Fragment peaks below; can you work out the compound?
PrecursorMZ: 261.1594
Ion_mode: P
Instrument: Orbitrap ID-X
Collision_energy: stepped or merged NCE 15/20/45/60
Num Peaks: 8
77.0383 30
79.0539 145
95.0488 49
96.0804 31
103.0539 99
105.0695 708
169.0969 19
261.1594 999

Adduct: [M+H]+
Formula: C15H20N2O2
Smiles: O=C1NCC2(CCN(CCc3ccccc3)CC2)O1
Name: fenspiride
